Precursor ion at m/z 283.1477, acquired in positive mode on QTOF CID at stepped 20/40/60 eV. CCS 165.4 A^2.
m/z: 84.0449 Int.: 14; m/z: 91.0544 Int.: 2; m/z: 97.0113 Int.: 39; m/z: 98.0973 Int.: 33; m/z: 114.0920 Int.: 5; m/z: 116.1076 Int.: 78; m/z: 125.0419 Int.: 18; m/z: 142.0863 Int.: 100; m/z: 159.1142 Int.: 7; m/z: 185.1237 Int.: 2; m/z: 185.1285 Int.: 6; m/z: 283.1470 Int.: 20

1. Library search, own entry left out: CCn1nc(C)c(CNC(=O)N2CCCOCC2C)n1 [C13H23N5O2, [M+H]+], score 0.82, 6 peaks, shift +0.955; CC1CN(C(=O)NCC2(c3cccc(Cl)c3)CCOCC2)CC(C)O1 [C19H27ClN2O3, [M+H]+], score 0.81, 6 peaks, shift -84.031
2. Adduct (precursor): [M+H]+
3. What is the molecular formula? C14H22N2O2S
4. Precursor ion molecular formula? C14H23N2O2S+
5. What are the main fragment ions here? 142.0863 C7H12NO2+, 116.1076 C6H14NO+, 97.0113 C5H5S+
6. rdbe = 5
7. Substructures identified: urea, morpholine, thiophene
8. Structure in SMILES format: CC(Cc1ccsc1)NC(=O)N1CC(C)OC(C)C1
